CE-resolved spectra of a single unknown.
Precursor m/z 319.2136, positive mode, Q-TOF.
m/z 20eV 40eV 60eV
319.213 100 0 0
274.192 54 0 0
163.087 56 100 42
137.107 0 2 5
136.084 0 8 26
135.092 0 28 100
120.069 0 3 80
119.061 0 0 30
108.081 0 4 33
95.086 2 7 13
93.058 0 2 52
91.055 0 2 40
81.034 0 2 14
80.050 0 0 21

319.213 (C17H27N4O2+) is most intense at low collision energy but is overtaken by 135.092 (C8H11N2+) at high collision energy.
ADDUCT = [M+H]+
FRAGMENTS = 274.192 C16H24N3O+; 163.087 C9H11N2O+; 135.092 C8H11N2+; 120.069 C7H8N2+; 119.061 C7H7N2+; 108.081 C7H10N+; 95.086 C7H11+; 93.058 C6H7N+
FORMULA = C17H26N4O2
SMILES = CCc1ncnc(CC)c1C(=O)NCC1CCC(C(N)=O)CC1
